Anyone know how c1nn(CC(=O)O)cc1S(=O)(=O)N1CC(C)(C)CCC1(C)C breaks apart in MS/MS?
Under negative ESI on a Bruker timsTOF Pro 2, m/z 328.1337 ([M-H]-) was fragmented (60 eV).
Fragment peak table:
63.9637=37 (O2S-);
79.0307=100 (C4H3N2-);
124.1137=7 (C8H14N-);
142.9924=73 (C4H3N2O2S-);
204.1071=6 (C9H18NO2S-)
Collision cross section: 176.2
